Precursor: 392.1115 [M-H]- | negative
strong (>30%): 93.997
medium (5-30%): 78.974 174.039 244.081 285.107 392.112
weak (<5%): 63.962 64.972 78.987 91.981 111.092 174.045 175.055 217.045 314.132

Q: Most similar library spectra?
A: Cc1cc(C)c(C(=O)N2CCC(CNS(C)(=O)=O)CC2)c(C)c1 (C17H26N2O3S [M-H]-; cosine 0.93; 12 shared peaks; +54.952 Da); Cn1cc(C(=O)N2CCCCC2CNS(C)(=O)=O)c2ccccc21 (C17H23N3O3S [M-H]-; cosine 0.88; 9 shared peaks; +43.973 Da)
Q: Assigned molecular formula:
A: C18H23N3O3S2
Q: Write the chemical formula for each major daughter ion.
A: 285.107 C16H17N2OS-, 93.997 CH4NO2S-, 78.974 HNO2S-
Q: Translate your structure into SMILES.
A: Cc1nc(-c2cccc(C(=O)N3CCC(CNS(C)(=O)=O)CC3)c2)cs1
Q: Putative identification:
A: N-({1-[3-(2-methyl-1,3-thiazol-4-yl)benzoyl]piperidin-4-yl}methyl)methanesulfonamide
Q: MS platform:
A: Bruker timsTOF Pro 2
Q: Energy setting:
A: 40 eV
Q: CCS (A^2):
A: 193.1
